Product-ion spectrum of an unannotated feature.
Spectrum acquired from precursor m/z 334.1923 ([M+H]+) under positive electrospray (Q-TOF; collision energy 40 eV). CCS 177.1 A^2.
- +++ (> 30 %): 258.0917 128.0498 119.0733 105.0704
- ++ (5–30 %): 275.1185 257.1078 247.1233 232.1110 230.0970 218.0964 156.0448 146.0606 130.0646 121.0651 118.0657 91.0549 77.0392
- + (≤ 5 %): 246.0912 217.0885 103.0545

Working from [M+H]+: M = 334.1923 - 1.0073 = 333.1850 Da.
Mass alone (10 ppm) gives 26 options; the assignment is C21H23N3O, error +2.7 ppm, RDBE 12.
Peak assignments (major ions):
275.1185 C18H15N2O+, loss of C3H9N
258.0917 C18H12NO+, loss of C3H12N2
128.0498 C9H6N+, loss of C12H18N2O
119.0733 C8H9N+, loss of C13H15N2O
105.0704 C8H9+, loss of C13H15N3O
Annotation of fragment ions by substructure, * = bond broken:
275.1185 *Cc1cccc(CNC(=O)c2nccc3ccccc23)c1
128.0498 *c1nccc2ccccc12
105.0704 *Cc1cccc(C*)c1
Taken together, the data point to n1ccc2ccccc2c1C(=O)NCc1cccc(CN(C)CC)c1 (C21H23N3O).
